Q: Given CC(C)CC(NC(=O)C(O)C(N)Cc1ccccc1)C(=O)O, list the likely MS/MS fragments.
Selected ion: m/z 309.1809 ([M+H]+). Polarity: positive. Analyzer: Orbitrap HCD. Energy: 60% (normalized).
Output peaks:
86.0961[11] C5H12N+
91.0539[11] C7H7+
93.0696[7] C7H9+
103.0539[25] C8H7+
105.0696[3] C8H9+
115.0540[3] C9H7+
120.0805[100] C8H10N+
133.0646[2] C9H9O+
